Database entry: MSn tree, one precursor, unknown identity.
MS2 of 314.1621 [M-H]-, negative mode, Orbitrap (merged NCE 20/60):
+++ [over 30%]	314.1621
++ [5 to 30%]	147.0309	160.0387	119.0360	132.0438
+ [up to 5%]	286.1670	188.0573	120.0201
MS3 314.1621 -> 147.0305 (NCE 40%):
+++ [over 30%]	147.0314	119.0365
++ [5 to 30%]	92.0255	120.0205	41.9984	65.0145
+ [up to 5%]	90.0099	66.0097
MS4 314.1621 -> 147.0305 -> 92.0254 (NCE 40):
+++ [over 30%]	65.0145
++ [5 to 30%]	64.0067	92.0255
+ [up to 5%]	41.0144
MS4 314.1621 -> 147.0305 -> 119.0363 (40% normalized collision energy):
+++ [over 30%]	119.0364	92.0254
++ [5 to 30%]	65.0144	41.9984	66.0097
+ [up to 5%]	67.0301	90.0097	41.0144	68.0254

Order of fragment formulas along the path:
C16H20N5O2- -(C10H17NO)-> C6H3N4O- -(C2HNO)-> C4H2N3-
C16H20N5O2- -(C10H17NO)-> C6H3N4O- -(CO)-> C5H3N4-
Give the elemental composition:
C16H21N5O2
Propose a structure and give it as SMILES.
CC(C)(C)C1CCN(C(=O)c2nc3cncnc3[nH]c2=O)CC1
